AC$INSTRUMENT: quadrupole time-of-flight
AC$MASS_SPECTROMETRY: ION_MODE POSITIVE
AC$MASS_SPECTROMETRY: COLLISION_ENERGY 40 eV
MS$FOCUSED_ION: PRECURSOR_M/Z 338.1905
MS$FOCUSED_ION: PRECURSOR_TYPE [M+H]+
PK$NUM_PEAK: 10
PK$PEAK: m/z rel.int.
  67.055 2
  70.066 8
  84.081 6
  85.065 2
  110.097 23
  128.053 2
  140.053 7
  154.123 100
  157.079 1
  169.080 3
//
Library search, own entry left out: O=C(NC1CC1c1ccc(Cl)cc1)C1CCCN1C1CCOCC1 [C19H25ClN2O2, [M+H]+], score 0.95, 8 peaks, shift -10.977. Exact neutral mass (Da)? 337.1824. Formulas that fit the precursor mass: C15H21F2N7 (+1.7 ppm), C17H27N3O2S (+2.4 ppm), C19H25F2NO2 (-6.3 ppm), C19H28ClNO2 (+7.0 ppm); 30 CHNOPSFCl formulas within 10 ppm. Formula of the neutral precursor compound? C17H27N3O2S. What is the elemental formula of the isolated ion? C17H28N3O2S+. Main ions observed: 154.123 C9H16NO+, 110.097 C7H12N+, 70.066 C4H8N+. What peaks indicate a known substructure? 70.066 = pyrrolinium (proline/pyrrolidine immonium). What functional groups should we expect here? amide; tertiary amine; pyrrolidine; thiazole. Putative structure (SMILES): CCc1cnc(CCNC(=O)C2CCCN2C2CCOCC2)s1.
